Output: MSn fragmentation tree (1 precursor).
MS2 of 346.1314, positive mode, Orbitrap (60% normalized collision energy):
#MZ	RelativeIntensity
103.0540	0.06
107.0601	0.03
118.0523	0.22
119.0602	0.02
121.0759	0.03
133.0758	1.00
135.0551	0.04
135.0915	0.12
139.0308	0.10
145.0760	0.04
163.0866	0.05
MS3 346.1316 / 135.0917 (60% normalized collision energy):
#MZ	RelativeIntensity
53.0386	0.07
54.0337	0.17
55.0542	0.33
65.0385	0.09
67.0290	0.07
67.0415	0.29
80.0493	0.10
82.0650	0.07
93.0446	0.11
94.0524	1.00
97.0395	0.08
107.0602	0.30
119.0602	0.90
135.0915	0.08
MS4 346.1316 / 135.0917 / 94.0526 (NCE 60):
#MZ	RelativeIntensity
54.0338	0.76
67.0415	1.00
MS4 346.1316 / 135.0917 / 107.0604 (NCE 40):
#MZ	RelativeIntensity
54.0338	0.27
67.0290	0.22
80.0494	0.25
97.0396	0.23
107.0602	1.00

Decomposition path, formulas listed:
C18H21ClN3O2+, minus C10H10ClNO2 gives C8H11N2+, minus C3H5 gives C5H6N2+
C18H21ClN3O2+, minus C10H10ClNO2 gives C8H11N2+, minus C2H4 gives C6H7N2+
ADDUCT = [M+H]+
FORMULA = C18H20ClN3O2
SMILES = O=C(CCc1cccc(Cl)c1)NC1(c2ncccn2)CCOCC1
